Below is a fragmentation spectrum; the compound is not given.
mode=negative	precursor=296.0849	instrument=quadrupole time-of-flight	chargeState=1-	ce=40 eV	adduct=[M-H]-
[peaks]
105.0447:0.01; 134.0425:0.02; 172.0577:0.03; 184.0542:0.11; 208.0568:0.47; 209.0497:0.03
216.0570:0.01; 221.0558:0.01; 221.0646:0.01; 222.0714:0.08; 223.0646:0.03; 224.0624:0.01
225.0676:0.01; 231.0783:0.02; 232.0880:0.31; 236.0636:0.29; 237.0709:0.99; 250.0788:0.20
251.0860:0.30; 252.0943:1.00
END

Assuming [M-H]-, subtracting the adduct gives 296.0849 + 1.0073 = 297.0922 Da for the neutral.
Of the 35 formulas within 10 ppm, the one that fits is C16H12FN3O2 (+2.8 ppm, RDBE 12).
Given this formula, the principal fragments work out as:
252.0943 C15H11FN3-, loss of carbon dioxide (CO2)
250.0788 C15H9FN3-, loss of formic acid (or H2O + CO) (CH2O2)
236.0636 C14H7FN3-, loss of C2H4O2
232.0880 C15H10N3-, loss of CHFO2
172.0577 C11H7FN-, loss of C5H4N2O2
Fragmentation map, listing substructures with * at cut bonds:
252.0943 *c1cc(C=Cc2ccnn2C)nc2cc(F)ccc12
250.0788 *c1cc(C=Cc2ccnn2C)nc2cc(F)ccc12
236.0636 *c1cc(C=Cc2ccnn2*)nc2cc(F)ccc12
232.0880 *c1ccc2c(*)cc(C=Cc3ccnn3C)nc2c1
With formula C16H12FN3O2, the structure that explains the spectrum is Cn1nccc1C=Cc1cc(C(=O)O)c2ccc(F)cc2n1.
